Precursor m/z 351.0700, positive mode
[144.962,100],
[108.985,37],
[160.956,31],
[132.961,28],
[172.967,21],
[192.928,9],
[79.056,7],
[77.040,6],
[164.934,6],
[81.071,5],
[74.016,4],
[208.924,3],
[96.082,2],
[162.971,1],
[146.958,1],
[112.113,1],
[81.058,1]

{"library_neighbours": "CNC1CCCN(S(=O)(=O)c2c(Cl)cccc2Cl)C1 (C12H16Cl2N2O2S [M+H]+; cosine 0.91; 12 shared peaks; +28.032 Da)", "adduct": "[M+H]+", "formula": "C14H20Cl2N2O2S", "fragments": "208.924 C6H3Cl2O2S+; 192.928 C6H3Cl2OS+; 164.934 C5H3Cl2S+; 81.071 C6H9+; 79.056 C6H7+; 77.040 C6H5+; 74.016 C6H2+", "rdbe": "5", "smiles": "CN(C)C1(CNS(=O)(=O)c2c(Cl)cccc2Cl)CCCC1", "instrument": "Bruker timsTOF Pro 2", "collision_energy": "60 eV", "ccs": "173.7"}
